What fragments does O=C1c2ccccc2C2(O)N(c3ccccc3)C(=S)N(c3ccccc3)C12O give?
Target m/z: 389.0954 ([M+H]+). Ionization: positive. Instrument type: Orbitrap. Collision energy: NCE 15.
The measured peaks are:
389.095;100.0%
236.071;8.3%
111.026;7.0%
94.065;2.6%
229.079;2.5%
